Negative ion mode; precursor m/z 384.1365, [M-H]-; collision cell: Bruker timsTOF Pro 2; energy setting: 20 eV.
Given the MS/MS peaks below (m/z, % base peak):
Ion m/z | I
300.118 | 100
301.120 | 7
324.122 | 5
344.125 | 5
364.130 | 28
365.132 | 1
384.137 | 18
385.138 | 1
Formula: C18H22F3N3OS
Smiles: Cc1ccc2sc(CN3CCCC(CNC(=O)CC(F)(F)F)C3)nc2c1
